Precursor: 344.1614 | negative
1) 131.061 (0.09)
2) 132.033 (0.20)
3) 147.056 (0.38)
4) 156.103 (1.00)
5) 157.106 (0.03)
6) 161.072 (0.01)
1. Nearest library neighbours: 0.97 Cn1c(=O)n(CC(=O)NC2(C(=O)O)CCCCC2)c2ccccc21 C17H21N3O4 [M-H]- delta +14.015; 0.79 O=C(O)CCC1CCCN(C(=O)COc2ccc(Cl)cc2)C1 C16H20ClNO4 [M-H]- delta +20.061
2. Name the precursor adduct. [M-H]-
3. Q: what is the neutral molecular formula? C18H23N3O4
4. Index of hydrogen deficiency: 9
5. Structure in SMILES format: Cn1c(=O)n(CC(=O)NC2(C)CCCCC2C(=O)O)c2ccccc21
6. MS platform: Bruker timsTOF Pro 2
7. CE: 60 eV
8. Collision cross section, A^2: 177.4
